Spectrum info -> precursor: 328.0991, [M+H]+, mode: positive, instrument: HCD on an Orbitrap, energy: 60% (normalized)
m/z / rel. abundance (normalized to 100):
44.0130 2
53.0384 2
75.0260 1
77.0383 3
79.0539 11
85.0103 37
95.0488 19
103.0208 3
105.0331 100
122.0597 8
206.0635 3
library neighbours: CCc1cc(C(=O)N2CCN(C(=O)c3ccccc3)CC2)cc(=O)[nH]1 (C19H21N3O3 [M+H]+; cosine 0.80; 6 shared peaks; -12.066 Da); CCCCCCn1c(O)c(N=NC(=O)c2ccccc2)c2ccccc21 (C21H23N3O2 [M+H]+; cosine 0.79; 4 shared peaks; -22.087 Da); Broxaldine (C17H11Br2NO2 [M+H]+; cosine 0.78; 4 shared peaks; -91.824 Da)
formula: C18H17NO3S
smiles: O=C(NC1CSCC1OC(=O)c1ccccc1)c1ccccc1
